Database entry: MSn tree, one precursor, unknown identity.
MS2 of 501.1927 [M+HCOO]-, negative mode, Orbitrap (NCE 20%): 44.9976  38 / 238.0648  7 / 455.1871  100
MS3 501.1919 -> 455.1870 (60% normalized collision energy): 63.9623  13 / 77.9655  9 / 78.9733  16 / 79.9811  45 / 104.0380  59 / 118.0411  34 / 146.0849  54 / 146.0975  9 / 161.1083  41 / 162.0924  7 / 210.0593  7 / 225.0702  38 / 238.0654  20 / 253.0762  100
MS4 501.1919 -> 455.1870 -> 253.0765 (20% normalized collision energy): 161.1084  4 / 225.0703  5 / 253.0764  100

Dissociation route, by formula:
C23H29N6O5S- -(CH2O2)-> C22H27N6O3S- -(C12H14N2O)-> C10H13N4O2S-
Question: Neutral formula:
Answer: C22H28N6O3S
Question: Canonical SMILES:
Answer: c12ccc(S(=O)(=O)N3CCC(C(=O)NCc4cccnc4)CC3)cc1nnn2C(C)CC
Question: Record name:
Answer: 1-{[1-(BUTAN-2-YL)-1H-1,2,3-BENZOTRIAZOL-5-YL]SULFONYL}-N-[(PYRIDIN-3-YL)METHYL]PIPERIDINE-4-CARBOXAMIDE
